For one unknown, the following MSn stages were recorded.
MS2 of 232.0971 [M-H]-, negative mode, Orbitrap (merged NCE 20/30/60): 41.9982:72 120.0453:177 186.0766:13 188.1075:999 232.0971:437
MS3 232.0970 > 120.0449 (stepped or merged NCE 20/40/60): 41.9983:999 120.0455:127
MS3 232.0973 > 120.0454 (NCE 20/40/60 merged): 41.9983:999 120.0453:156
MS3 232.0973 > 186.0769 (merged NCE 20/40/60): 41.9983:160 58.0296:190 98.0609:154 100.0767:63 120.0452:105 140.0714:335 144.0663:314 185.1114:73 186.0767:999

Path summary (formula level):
C13H14NO3- -(C6H8O2)-> C7H6NO-
C13H14NO3- -(C6H8O2)-> C7H6NO-
Formula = C13H15NO3
Smiles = O=C(O)C1CCCN(C(=O)c2ccccc2)C1
